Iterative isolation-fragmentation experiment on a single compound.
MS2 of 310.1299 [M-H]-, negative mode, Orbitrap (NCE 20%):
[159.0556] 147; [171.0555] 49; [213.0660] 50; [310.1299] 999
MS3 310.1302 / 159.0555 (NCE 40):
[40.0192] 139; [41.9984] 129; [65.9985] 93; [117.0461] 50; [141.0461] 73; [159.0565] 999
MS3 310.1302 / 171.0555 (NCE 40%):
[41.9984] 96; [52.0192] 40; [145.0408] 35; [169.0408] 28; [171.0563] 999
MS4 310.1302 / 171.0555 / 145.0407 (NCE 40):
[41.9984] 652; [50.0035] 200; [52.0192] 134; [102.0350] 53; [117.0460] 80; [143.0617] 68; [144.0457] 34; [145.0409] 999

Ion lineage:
C16H16N5O2-, minus C7H9N3O gives C9H7N2O-
C16H16N5O2-, minus C6H9N3O gives C10H7N2O-, minus C2H2 gives C8H5N2O-
1. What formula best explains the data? C16H17N5O2
2. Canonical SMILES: C(=O)(CCCc1nc(=O)c2ccccc2[nH]1)Nc1cnn(C)c1
